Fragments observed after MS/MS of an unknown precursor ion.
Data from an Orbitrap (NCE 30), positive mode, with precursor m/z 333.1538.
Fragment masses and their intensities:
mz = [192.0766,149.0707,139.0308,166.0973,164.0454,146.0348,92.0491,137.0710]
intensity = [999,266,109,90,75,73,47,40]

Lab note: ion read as [M+H]+, so M = 333.1538 - 1.0073 = 332.1465 Da.
Mass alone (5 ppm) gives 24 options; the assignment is C14H19F3N4O2, error +1.5 ppm, RDBE 6.
Breaking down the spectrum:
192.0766 C9H10N3O2+, loss of C5H10F3N
166.0973 C8H12N3O+, loss of C6H8F3NO
164.0454 C7H6N3O2+, loss of C7H14F3N
149.0707 C8H9N2O+, loss of C6H11F3N2O
146.0348 C7H4N3O+, loss of C7H16F3NO
These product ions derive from c12c(ncn(C)c1=O)CN(C(=O)NC(C(C)C)C(F)(F)F)CC2, molecular formula C14H19F3N4O2.
